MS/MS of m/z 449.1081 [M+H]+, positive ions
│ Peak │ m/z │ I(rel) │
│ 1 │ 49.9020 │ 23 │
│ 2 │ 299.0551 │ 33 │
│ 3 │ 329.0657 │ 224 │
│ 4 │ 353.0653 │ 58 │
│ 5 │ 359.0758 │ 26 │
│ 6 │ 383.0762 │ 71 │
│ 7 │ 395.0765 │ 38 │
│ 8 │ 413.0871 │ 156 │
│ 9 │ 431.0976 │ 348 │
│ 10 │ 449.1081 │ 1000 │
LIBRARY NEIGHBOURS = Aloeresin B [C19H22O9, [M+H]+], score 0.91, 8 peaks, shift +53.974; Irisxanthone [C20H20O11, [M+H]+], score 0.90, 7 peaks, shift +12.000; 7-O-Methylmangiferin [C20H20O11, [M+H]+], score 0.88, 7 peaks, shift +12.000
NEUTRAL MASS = 448.1006
CANDIDATE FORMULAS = C21H20O11 (+0.6 ppm), C14H20N6O9S (-0.9 ppm), C20H24ClF2O5P (-2.2 ppm); 176 CHNOPSFCl formulas within 5 ppm
FORMULA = C21H20O11
FRAGMENTS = 431.0976 C21H19O10+; 413.0871 C21H17O9+; 395.0765 C21H15O8+; 383.0762 C20H15O8+; 353.0653 C19H13O7+; 329.0657 C17H13O7+; 299.0551 C16H11O6+
RDBE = 12
NP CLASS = Shikimates and Phenylpropanoids > Flavonoids > Flavones
SMILES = O=c1cc(-c2ccc(O)c(O)c2)oc2c(C3OC(CO)C(O)C(O)C3O)c(O)cc(O)c12
NAME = Orientin
INSTRUMENT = Orbitrap ID-X
COLLISION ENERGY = 20% (normalized)
